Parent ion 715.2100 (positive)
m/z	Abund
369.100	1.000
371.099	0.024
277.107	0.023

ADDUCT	[2M+Na]+
NEUTRAL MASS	346.1100
FORMULA	C16H18N4O3S
PRECURSOR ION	C32H36N8NaO6S2+
INSTRUMENT	Bruker timsTOF Pro 2
COLLISION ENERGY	stepped 20/40/60 eV
CCS	253.9
